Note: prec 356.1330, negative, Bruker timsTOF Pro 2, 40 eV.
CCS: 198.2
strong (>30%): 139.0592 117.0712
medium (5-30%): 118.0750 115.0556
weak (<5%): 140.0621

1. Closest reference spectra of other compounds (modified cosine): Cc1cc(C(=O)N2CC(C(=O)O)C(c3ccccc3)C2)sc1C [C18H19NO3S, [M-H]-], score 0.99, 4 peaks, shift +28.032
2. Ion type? [M-H]-
3. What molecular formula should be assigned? C20H23NO3S
4. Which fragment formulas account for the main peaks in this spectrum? 139.0592 C8H11S-, 117.0712 C9H9-, 115.0556 C9H7-
5. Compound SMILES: CCCc1cc(C(=O)N2CC(C(=O)O)C(c3ccccc3)C2)sc1C
6. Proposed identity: rac-(3R,4R)-1-(5-methyl-4-propylthiophene-2-carbonyl)-4-phenylpyrrolidine-3-carboxylic acid
